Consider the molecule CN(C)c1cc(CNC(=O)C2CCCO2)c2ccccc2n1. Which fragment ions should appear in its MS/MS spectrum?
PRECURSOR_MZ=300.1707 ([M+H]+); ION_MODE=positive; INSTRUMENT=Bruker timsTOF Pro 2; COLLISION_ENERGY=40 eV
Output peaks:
186.115:999 "C12H14N2+"
300.172:882 "C17H22N3O2+"
185.108:862 "C12H13N2+"
201.127:717
200.119:653 "C12H14N3+"
173.108:281 "C11H13N2+"
156.082:270 "C11H10N+"
170.085:255 "C11H10N2+"
228.114:242 "C13H14N3O+"
212.119:242 "C13H14N3+"
272.176:219 "C16H22N3O+"
142.066:165 "C10H8N+"
157.086:149
144.082:118 "C10H10N+"
130.067:95 "C9H8N+"
172.100:57 "C11H12N2+"
CCS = 174.9
